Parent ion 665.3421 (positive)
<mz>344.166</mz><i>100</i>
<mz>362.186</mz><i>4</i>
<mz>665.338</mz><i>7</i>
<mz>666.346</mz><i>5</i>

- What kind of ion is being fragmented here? [2M+Na]+
- Give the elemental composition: C18H27NO2S
- Annotated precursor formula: C36H54N2NaO4S2+
- Which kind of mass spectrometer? Bruker timsTOF Pro 2
- CE: 20 eV
- CCS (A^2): 276.8
